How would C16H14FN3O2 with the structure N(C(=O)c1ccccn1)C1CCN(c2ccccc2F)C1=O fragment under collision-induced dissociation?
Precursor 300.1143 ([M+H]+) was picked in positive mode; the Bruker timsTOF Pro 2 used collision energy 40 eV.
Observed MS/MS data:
m/z | Relative intensity
77.0386 | 7
78.0341 | 39
105.0453 | 4
106.0293 | 23
122.0407 | 29
124.0564 | 100
130.0653 | 4
131.0622 | 2
135.0483 | 4
149.0713 | 12
150.0719 | 23
178.0669 | 46
Collision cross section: 165.8
